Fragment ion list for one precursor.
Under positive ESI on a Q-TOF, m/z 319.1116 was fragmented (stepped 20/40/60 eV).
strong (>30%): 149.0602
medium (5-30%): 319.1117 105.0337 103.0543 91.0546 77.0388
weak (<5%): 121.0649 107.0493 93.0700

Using [M+H]+, the arithmetic 319.1116 - 1.0073 gives 318.1043 Da for M.
Mass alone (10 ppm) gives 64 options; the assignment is C16H18N2O3S, error +1.6 ppm, RDBE 9.
Interpretation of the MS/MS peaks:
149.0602 C9H9O2+, loss of C7H10N2OS
121.0649 C8H9O+, loss of C8H10N2O2S
105.0337 C7H5O+, loss of C9H14N2O2S
103.0543 C8H7+, loss of C8H12N2O3S
93.0700 C7H9+, loss of C9H10N2O3S
91.0546 C7H7+, loss of C9H12N2O3S; benzyl/tropylium
77.0388 C6H5+, loss of C10H14N2O3S; phenyl
Which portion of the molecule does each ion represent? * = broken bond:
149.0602 *Cc1cccc2c1OCCO2
Best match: c1cc(CN2CCOC(c3nccs3)C2)c2c(c1)OCCO2 [C16H18N2O3S]
